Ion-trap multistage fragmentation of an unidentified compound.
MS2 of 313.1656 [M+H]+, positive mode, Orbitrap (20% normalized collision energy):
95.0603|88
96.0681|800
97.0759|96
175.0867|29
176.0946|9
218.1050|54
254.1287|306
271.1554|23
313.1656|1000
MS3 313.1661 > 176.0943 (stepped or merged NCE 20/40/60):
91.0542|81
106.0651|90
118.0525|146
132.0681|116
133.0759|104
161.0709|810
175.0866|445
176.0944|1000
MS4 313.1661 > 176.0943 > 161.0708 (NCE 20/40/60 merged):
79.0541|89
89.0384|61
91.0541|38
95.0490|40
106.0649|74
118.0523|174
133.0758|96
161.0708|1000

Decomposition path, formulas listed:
C17H21N4O2+ -(C7H9N2O)-> C10H12N2O+ -(CH3)-> C9H9N2O+
Assigned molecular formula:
C17H20N4O2
Give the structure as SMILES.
c1(C)cccc2c(NC(C)=O)c(OCc3cncn3C)n(C)c12
